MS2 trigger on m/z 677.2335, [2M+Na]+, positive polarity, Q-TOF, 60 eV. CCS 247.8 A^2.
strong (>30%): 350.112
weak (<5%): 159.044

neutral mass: 327.1219
formula: C17H17N3O4
fragments: 350.112 C17H17N3NaO4+
smiles: Cc1noc(C2CC(O)CN2C(=O)c2oc3ccccc3c2C)n1
